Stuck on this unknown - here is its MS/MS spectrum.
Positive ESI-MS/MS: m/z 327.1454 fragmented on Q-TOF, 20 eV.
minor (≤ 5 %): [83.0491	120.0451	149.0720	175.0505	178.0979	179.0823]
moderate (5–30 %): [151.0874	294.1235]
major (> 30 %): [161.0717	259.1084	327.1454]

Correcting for [M+H]+, the parent compound comes out at 327.1454 - 1.0073 = 326.1381 Da.
Considering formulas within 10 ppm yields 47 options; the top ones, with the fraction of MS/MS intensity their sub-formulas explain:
C17H18N4O3 +0.7 ppm, 100%
C10H18N10OS -1.4 ppm, 100%
C12H19ClN8O +3.3 ppm, 100%
C11H19N8O2P +3.9 ppm, 100%
Tied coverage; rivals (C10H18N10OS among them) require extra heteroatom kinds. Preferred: C17H18N4O3, +0.7 ppm, RDBE 11.
Product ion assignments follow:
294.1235 C17H16N3O2+, loss of H3NO
259.1084 C14H15N2O3+, loss of C3H4N2
161.0717 C9H9N2O+, loss of C8H10N2O2
151.0874 C8H11N2O+, loss of C9H8N2O2
Annotated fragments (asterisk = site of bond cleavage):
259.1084 *CC1CCOC1c1nc(-c2ccccc2OC)no1
151.0874 *C1OCCC1Cn1ccnc1
All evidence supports C17H18N4O3 with the connectivity COc1ccccc1-c1noc(C2OCCC2Cn2ccnc2)n1.
